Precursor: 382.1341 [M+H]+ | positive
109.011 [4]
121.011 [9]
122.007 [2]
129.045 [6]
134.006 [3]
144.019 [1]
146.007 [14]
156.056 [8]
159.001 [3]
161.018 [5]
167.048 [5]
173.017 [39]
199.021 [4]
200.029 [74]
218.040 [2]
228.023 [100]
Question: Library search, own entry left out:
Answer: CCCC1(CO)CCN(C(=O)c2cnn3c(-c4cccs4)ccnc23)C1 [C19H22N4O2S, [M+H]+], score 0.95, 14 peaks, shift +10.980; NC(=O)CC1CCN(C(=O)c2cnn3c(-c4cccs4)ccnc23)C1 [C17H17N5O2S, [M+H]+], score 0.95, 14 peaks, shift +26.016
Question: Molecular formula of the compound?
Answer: C19H19N5O2S
Question: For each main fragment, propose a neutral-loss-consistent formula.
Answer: 228.023 C11H6N3OS+, 200.029 C10H6N3S+
Question: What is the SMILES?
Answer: O=C(c1cnn2c(-c3cccs3)ccnc12)N1CCN(C(=O)C2CC2)CC1
Question: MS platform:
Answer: Bruker timsTOF Pro 2
Question: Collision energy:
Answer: 60 eV
Question: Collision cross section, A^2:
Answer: 189.6
